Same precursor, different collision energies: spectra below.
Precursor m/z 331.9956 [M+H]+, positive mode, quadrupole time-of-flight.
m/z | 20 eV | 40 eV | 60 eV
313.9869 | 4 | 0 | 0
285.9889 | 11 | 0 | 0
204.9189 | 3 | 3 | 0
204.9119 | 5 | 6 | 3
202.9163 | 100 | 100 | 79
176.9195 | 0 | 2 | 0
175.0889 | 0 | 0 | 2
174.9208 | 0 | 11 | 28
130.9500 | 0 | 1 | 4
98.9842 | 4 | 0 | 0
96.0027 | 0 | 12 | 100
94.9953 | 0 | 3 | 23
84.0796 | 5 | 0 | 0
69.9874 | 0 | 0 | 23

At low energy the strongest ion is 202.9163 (C6H4BrOS+), but at high energy 96.0027 (C5H4S+) outgrows it.
{"formula": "C12H14BrNO3S", "smiles": "Cc1sc(C(=O)N2CCCCC2C(=O)O)cc1Br", "name": "1-(4-bromo-5-methylthiophene-2-carbonyl)piperidine-2-carboxylic acid"}
